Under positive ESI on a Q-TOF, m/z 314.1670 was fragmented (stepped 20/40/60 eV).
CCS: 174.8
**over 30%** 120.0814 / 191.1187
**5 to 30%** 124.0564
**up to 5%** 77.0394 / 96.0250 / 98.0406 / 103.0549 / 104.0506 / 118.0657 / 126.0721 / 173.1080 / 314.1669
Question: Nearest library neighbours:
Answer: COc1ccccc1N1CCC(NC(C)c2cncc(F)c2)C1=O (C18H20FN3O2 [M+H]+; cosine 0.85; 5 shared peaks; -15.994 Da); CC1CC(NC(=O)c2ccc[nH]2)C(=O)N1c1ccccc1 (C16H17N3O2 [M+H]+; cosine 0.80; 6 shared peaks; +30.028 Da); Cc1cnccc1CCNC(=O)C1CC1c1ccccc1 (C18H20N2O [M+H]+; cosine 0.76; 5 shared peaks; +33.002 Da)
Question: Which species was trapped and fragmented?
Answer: [M+H]+
Question: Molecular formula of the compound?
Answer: C18H20FN3O
Question: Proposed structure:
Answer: C1(=O)C(NC(C)c2cncc(F)c2)CC(C)N1c1ccccc1
